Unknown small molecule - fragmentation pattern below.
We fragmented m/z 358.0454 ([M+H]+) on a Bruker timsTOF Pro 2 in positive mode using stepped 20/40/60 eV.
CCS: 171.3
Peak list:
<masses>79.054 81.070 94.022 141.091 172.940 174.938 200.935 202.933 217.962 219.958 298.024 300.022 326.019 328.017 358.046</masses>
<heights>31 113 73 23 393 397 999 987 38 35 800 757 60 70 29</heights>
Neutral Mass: 357.0376
Precursor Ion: C15H18BrFNO3+
Formula: C15H17BrFNO3
Groups: ester, amide, methoxy, benzene ring, aryl fluoride, aryl bromide
Smiles: COC(=O)C1(NC(=O)c2cc(F)cc(Br)c2)CCCCC1
